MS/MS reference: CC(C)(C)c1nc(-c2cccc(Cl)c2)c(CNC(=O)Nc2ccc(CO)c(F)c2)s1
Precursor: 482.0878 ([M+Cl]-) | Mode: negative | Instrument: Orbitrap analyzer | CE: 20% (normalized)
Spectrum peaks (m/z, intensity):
482.0865:22 446.1090:100[C22H22ClFN3O2S-] 305.0508:50 270.0479:15 269.0446:7 221.9782:11 175.0248:4 140.0513:43[C7H7FNO-] 113.0240:6
